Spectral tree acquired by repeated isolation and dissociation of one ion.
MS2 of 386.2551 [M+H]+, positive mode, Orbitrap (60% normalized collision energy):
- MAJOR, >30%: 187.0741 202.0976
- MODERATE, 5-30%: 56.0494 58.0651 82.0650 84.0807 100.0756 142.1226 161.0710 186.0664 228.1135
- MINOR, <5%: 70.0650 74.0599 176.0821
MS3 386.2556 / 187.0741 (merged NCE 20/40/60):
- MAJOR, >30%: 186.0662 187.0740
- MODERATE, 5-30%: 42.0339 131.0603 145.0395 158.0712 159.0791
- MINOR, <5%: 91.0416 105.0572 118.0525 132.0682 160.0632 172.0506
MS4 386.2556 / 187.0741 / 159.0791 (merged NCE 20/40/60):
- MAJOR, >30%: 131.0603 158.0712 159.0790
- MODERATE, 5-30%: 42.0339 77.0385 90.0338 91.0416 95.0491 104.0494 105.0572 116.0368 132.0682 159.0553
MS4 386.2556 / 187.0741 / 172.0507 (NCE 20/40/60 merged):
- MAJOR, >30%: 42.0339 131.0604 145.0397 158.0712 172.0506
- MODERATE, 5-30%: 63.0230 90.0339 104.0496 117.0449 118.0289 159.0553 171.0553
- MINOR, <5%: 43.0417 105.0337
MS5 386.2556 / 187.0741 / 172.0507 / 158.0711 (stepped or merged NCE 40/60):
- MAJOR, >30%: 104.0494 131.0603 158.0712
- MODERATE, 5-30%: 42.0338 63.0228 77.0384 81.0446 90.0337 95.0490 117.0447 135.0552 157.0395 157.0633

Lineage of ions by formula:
C21H32N5O2+, minus C11H23N2O gives C10H9N3O+, minus CO gives C9H9N3+
C21H32N5O2+, minus C11H23N2O gives C10H9N3O+, minus CH3 gives C9H6N3O+
What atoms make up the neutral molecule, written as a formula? C21H31N5O2
Give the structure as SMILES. COc1cccc2ncnc(N3CCN(CC4CN(C(C)C)CCO4)CC3)c12
